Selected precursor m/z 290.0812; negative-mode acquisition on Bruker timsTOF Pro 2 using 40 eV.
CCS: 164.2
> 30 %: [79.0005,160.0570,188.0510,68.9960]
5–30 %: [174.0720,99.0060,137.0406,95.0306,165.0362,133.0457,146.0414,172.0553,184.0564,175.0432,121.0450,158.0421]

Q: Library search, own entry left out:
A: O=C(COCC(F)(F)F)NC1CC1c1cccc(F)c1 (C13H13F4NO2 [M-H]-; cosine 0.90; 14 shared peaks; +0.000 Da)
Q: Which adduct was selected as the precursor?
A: [M-H]-
Q: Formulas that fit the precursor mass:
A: C13H13F4NO2 (+0.8 ppm), C7H15F2N3O7 (+2.3 ppm), C9H20F2NO3PS (+5.2 ppm), C14H17N3S2 (+7.2 ppm), C13H19ClFNOS (+8.5 ppm); 40 CHNOPSFCl formulas within 10 ppm
Q: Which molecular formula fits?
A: C13H13F4NO2
Q: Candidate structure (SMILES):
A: c1cc(F)ccc1C1CC1NC(=O)COCC(F)(F)F
